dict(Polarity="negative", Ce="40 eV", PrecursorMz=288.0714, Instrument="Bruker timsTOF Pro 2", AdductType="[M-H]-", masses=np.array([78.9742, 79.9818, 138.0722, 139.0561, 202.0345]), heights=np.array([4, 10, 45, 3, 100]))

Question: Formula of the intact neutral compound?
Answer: C12H16FNO4S
Question: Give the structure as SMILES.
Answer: Cc1cc(S(=O)(=O)NC(C)CC(=O)O)cc(C)c1F
